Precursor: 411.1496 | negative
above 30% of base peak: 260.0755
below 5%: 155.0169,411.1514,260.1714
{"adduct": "[M-H]-", "candidate_formulas": "C21H24N4O3S (-0.1 ppm), C13H25F5N4O3S (+0.3 ppm), C19H29ClF3O2P (+5.6 ppm), C14H29N4O6PS (+5.7 ppm), C17H20N10OS (+6.4 ppm); 159 CHNOPSFCl formulas within 10 ppm", "formula": "C21H24N4O3S", "precursor_ion": "C21H23N4O3S-", "fragments": "260.0755 C14H14NO2S-, 155.0169 C7H7O2S-", "smiles": "Cc1ccc(N(CCC(=O)Nc2cnn(C)c2)S(=O)(=O)c2ccc(C)cc2)cc1", "instrument": "Bruker timsTOF Pro 2", "collision_energy": "20 eV", "ccs": "194.3"}
